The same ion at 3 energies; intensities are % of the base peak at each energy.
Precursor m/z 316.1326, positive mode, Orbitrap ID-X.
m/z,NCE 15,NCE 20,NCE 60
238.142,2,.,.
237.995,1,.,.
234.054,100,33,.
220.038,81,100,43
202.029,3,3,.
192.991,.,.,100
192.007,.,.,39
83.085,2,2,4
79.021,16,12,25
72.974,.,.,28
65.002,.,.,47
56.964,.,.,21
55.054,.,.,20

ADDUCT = [M+H]+
FRAGMENTS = 234.054 C7H12N3O4S+; 220.038 C6H10N3O4S+; 55.054 C4H7+
FORMULA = C13H21N3O4S
SMILES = CCN(C1CCCCC1)S(=O)(=O)c1cc(C(=O)OC)n[nH]1
